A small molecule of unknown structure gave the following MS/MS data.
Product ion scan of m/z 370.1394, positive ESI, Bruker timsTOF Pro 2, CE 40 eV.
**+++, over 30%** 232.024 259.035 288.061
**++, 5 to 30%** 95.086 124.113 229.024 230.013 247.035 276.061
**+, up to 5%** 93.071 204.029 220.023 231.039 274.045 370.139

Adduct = [M+H]+
Formula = C20H20FN3OS
Smiles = O=c1[nH]c(CN2CC3CCCCC32)nc2cc(-c3ccc(F)cc3)sc12
Name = rac-2-{[(1R,6R)-7-azabicyclo[4.2.0]octan-7-yl]methyl}-6-(4-fluorophenyl)-3H,4H-thieno[3,2-d]pyrimidin-4-one
